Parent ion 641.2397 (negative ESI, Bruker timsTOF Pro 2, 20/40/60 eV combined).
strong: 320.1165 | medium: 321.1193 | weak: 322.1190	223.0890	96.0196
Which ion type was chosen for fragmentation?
[2M-H]-
Exact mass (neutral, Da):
321.1237
Best-fit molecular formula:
C14H16FN5O3
Any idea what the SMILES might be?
c1cc(C(=O)NCc2n[nH]c(=O)[nH]2)cc(F)c1N1CCOCC1
